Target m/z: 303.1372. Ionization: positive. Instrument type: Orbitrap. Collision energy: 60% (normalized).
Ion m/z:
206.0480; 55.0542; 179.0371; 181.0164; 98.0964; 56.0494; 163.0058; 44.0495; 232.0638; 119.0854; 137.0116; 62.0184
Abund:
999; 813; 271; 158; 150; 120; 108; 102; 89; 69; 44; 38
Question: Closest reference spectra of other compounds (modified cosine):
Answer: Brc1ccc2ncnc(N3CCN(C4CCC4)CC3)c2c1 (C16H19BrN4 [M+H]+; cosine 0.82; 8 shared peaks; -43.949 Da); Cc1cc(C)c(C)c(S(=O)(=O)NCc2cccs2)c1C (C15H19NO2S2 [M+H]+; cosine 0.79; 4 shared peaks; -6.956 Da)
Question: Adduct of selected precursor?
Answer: [M+H]+
Question: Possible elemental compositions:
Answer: C16H19ClN4 (+0.3 ppm), C11H16F2N6O2 (-1.2 ppm), C21H18O2 (-2.5 ppm), C14H18N6S (-4.8 ppm); 19 CHNOPSFCl formulas within 5 ppm
Question: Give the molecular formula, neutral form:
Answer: C16H19ClN4
Question: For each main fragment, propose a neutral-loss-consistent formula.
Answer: 206.0480 C10H9ClN3+; 98.0964 C6H12N+; 55.0542 C4H7+
Question: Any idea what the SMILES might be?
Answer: Clc1ccc2nc(N3CCN(C4CCC4)CC3)cnc2c1
Question: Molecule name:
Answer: 6-chloro-2-(4-cyclobutylpiperazin-1-yl)quinoxaline
